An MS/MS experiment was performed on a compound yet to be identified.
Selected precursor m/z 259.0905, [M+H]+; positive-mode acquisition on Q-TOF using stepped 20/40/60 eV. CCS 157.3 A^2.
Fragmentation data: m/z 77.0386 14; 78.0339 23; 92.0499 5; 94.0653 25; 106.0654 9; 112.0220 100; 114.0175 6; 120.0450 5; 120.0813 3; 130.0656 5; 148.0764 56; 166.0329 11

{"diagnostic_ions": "77.0386 = phenyl", "formula": "C14H14N2OS", "rdbe": "9", "smiles": "O=C(CCSc1ccccn1)Nc1ccccc1"}
